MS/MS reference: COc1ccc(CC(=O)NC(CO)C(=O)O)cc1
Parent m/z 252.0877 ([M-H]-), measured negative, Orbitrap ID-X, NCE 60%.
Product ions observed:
- TALL (over 30%): 74.024
- MEDIUM (5 to 30%): 132.021, 106.042, 104.035, 72.009, 41.998
